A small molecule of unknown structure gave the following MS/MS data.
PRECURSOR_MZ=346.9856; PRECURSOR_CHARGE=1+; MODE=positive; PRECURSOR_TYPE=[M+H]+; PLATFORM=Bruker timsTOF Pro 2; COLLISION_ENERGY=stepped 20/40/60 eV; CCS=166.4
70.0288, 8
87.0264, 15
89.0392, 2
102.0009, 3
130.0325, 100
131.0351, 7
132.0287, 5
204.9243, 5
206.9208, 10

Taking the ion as [M+H]+, the neutral mass is 346.9856 - 1.0073 = 345.9783 Da.
Elemental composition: C12H12BrFN2O2S, -1.1 ppm, RDBE 7.
Explained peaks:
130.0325 C5H8NOS+, loss of C7H5BrFNO
102.0009 C3H4NOS+, loss of C9H9BrFNO
87.0264 C4H7S+, loss of C8H6BrFN2O2
70.0288 C3H4NO+, loss of C9H9BrFNOS
Fragmentation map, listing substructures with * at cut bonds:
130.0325 *C(=O)N1CCSCC1
87.0264 *CCSCC*
In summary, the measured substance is O=C(Nc1cc(Br)ccc1F)C(=O)N1CCSCC1, of composition C12H12BrFN2O2S.
